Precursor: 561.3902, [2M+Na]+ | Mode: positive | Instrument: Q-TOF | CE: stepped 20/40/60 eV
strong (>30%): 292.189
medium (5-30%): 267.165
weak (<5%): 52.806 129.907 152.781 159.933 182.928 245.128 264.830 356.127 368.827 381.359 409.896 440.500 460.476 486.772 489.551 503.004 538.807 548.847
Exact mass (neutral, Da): 269.1991. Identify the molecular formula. C15H27NO3. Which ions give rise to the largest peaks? 292.189 C15H27NNaO3+.
